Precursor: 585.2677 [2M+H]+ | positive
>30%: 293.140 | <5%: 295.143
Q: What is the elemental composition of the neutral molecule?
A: C17H16N4O
Q: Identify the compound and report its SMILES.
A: Cc1ccccc1CC(=O)Nc1cccc(-n2cnnc2)c1
Q: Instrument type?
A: Bruker timsTOF Pro 2
Q: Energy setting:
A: stepped 20/40/60 eV
Q: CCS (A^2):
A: 278.4
